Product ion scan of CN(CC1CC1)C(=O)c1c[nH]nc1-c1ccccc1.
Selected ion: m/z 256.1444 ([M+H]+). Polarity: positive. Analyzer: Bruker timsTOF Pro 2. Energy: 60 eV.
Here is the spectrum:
peak 77.0387 I=100; peak 82.0293 I=3; peak 89.0389 I=37; peak 91.0546 I=6; peak 102.0347 I=8; peak 104.0501 I=23; peak 115.0547 I=29; peak 116.0500 I=54; peak 118.0658 I=3; peak 126.0349 I=3; peak 128.0507 I=7; peak 130.0293 I=8; peak 142.0541 I=6; peak 144.0449 I=60; peak 154.0285 I=3; peak 171.0557 I=23
